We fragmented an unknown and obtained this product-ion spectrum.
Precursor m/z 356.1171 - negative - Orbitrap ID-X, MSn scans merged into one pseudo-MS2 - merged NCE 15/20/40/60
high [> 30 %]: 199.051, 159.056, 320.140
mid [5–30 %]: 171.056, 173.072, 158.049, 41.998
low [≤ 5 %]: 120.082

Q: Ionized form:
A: [M+Cl]-
Q: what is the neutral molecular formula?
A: C19H19N3O2
Q: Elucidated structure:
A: CCc1ccccc1NC(=O)COc1nc(C)nc2ccccc12
